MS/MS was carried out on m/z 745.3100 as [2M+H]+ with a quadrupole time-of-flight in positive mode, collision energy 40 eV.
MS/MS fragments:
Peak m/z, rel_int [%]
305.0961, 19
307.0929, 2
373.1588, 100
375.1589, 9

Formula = C20H24N2O3S
